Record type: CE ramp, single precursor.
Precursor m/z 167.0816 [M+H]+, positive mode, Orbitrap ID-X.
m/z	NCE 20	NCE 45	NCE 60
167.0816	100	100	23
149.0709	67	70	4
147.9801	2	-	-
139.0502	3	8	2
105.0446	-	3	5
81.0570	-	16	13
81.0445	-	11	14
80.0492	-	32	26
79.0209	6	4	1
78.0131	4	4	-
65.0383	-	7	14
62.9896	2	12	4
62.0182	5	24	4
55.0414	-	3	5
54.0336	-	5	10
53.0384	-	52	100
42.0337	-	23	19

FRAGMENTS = 149.0709 C8H9N2O+; 81.0445 C4H5N2+
FORMULA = C8H10N2O2
SMILES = Cn1nc(C(=O)O)cc1C1CC1
